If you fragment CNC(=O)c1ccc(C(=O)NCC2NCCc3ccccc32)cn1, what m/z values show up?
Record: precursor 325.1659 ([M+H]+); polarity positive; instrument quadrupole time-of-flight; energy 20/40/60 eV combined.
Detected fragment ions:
117.0678:0.25
128.0628:0.18
129.0706:0.41
130.0679:0.13
131.0735:0.12
132.0814:0.23
146.0972:0.74
161.1081:0.14
163.0510:0.45
308.1402:0.44
325.1667:1.00
Ion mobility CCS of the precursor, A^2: 184.7
